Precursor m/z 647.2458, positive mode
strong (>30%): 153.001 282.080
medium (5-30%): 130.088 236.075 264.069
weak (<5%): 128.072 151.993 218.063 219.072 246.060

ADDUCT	[2M+H]+
FORMULA	C16H21NO4S
PRECURSOR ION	C32H43N2O8S2+
GROUPS	carboxylic acid; amide; benzene ring; pyrrolidine
SMILES	CC(C)S(=O)c1ccc(C(=O)N2CCC(C)(C(=O)O)C2)cc1
INSTRUMENT	Bruker timsTOF Pro 2
COLLISION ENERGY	60 eV
CCS	242.6
